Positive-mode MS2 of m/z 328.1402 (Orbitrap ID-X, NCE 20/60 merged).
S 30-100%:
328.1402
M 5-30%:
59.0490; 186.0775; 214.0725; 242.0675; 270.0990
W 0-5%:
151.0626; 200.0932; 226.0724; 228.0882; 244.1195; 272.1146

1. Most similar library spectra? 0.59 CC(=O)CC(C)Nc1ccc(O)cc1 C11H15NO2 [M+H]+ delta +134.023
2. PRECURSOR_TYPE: [M+H]+
3. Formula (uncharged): C16H17N5O3
4. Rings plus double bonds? 11
5. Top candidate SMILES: COCCn1cnc2c(Nc3ccc4c(c3)OCCO4)ncnc21
